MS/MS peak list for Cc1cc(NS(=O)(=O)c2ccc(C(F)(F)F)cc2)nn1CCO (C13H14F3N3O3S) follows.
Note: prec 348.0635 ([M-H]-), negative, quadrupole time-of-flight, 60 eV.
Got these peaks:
M/Z: 95.049; 100.019; 120.026; 145.027; 160.038; 161.022; 208.988; 211.049; 223.036; 224.000; 238.061
relative abundance: 3; 2; 3; 100; 12; 18; 7; 6; 3; 2; 4
label: -; -; -; C7H4F3-; -; -; -; -; -; C7H5F3NO2S-; -
